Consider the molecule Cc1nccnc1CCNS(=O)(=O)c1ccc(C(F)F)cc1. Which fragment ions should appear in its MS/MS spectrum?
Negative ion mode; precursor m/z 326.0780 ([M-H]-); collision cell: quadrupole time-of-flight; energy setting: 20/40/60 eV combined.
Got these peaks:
large (30-100%): 107.0616 [C6H7N2-] 326.0780 [C14H14F2N3O2S-]. medium (5-30%): 206.0097 [C7H6F2NO2S-]. small (0-5%): 122.0407.
Ion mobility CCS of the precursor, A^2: 170.7
